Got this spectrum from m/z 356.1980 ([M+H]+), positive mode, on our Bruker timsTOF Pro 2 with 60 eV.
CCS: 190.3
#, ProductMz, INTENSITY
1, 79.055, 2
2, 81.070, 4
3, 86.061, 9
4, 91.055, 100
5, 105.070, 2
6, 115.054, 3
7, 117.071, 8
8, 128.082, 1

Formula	C20H25N3O3
Smiles	Cc1nc(C2CN(C(=O)C3CCC(c4ccccc4)CC3)CCO2)no1
